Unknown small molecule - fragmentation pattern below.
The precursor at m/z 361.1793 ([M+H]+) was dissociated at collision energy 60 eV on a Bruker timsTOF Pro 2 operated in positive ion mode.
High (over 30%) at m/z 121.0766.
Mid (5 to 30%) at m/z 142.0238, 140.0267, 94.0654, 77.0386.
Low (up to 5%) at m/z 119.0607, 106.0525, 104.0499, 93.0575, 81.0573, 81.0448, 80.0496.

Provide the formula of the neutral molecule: C19H25ClN4O. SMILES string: CC(C)(C)n1ncc2c1CCCC2NC(=O)CNc1ccccc1Cl.
